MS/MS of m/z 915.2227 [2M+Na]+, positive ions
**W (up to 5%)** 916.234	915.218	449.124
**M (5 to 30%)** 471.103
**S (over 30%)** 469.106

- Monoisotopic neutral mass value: 446.1164
- Which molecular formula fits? C23H24Cl2N2O3
- Top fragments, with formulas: 469.106 C23H24Cl2N2NaO3+
- Which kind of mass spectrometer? Bruker timsTOF Pro 2
- Energy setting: 20 eV
- Collision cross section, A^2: 283.8
